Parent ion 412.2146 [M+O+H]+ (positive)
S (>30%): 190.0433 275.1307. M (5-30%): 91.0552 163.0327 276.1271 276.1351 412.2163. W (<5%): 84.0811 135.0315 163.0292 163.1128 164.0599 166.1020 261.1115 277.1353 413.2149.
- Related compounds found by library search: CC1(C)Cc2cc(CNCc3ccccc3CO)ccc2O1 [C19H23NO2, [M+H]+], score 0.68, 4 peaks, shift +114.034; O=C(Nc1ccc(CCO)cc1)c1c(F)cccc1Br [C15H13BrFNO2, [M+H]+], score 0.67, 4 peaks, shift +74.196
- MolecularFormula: C22H26FN5O
- Structural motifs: amide, tertiary amine, benzene ring, aryl fluoride
- Proposed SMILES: CC(C)C(CN(C)Cc1ccccc1)NC(=O)c1ccc(-n2cncn2)c(F)c1
- MS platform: Bruker timsTOF Pro 2
- Energy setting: stepped 20/40/60 eV
- Collision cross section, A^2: 206.2
